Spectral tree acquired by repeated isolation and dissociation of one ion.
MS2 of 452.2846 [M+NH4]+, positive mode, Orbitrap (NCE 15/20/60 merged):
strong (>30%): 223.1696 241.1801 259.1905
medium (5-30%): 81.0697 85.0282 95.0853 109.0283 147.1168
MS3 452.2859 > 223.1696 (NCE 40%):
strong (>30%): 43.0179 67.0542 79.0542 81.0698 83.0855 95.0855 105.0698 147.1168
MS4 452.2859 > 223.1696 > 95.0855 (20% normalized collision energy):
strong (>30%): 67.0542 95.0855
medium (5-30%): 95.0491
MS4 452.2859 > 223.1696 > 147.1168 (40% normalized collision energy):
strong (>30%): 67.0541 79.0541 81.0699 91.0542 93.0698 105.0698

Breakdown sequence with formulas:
C21H42NO9+ -(C7H19NO7)-> C14H23O2+ -(C7H12O2)-> C7H11+
C21H42NO9+ -(C7H19NO7)-> C14H23O2+ -(C3H8O2)-> C11H15+
Elemental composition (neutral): C21H38O9
What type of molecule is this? Fatty Acyls / Fatty acyl glycosides
SMILES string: COCC1OC(OC(CCCCCC(C)=O)CCCCCC(=O)O)C(O)C(O)C1O
